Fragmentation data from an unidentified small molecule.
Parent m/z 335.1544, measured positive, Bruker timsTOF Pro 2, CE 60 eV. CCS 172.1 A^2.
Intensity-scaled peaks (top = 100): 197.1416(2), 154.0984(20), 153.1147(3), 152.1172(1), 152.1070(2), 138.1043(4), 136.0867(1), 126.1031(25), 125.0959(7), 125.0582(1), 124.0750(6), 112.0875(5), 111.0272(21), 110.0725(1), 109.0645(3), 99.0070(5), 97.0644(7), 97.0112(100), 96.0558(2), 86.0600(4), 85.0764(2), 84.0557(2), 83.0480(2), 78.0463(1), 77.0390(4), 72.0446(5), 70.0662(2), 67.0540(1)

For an [M+H]+ ion, the uncharged species has mass 335.1544 - 1.0073 = 334.1471 Da.
55 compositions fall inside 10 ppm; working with C16H22N4O2S (+2.3 ppm; RDBE 8).
Key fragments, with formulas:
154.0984 C7H12N3O+, loss of C9H11NOS
126.1031 C6H12N3+, loss of C10H11NO2S
111.0272 C6H7S+, loss of C10H16N4O2
97.0644 C6H9O+, loss of C10H14N4OS
97.0112 C5H5S+, loss of C11H18N4O2
Final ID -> c1(CCC(=O)N2CCOC(c3nc(CCC)n[nH]3)C2)ccsc1 | C16H22N4O2S
